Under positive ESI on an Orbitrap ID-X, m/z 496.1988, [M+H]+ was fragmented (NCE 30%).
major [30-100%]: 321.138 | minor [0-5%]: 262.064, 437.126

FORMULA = C23H28F3N5O2S
SMILES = C(Sc1ccc(N2CCCC(C(=O)NCCC)C2)nn1)C(=O)NCc1ccc(C(F)(F)F)cc1
